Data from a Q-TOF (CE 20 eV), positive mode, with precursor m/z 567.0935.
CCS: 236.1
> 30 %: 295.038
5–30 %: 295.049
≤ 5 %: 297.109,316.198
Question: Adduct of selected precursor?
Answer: [2M+Na]+
Question: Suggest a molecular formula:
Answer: C10H7F3N4O2
